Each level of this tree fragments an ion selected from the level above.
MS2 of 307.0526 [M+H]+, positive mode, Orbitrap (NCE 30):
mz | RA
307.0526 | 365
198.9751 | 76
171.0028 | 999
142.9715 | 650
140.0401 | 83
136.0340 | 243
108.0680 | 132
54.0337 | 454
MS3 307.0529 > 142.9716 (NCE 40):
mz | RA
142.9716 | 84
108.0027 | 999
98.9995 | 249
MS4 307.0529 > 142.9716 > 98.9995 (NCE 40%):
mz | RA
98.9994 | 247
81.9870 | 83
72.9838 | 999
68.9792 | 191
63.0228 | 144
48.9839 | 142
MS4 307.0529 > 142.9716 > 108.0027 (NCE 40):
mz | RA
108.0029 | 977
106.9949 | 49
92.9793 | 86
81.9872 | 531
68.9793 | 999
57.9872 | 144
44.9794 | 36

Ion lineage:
C12H12ClN6S+ -(C6H8N6)-> C6H4ClS+ -(CS)-> C5H4Cl+
C12H12ClN6S+ -(C6H8N6)-> C6H4ClS+ -(Cl)-> C6H4S+
Question: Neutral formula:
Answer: C12H11ClN6S
Question: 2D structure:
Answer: Clc1ccc(SCCNc2ccc3nnnn3n2)cc1
